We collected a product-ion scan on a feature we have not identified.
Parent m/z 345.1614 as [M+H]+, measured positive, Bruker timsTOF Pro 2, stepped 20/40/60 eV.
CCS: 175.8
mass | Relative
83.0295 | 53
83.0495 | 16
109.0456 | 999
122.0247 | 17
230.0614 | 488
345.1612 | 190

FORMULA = C19H21FN2O3
SMILES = CN(CC1CCOC1)C(=O)c1cccnc1OCc1ccccc1F
NAME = 2-[(2-fluorophenyl)methoxy]-N-methyl-N-[(oxolan-3-yl)methyl]pyridine-3-carboxamide
